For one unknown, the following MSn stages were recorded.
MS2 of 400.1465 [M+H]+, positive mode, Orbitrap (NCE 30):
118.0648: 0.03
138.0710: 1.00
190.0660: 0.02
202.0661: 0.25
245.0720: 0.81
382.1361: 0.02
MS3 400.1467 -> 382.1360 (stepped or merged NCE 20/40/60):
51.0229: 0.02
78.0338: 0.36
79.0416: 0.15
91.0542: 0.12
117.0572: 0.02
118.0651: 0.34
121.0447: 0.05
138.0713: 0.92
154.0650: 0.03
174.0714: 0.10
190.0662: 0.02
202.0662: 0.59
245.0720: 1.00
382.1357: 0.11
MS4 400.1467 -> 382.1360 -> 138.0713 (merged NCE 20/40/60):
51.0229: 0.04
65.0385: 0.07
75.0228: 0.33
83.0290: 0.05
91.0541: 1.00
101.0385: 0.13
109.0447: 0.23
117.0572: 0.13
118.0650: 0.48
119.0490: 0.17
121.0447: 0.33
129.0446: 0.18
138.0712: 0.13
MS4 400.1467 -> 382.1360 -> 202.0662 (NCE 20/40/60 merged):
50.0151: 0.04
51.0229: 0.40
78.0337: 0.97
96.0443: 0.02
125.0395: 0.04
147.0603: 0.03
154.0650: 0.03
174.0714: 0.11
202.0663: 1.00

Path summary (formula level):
C21H20F2N3O3+ -(H2O)-> C21H18F2N3O2+ -(C13H9FN2O2)-> C8H9FN+
C21H20F2N3O3+ -(H2O)-> C21H18F2N3O2+ -(C9H9FN2O)-> C12H9FNO+
What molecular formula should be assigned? C21H19F2N3O3. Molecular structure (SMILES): O=C(NCc1ccc(Oc2cccnc2)c(F)c1)NCC(O)c1ccc(F)cc1.
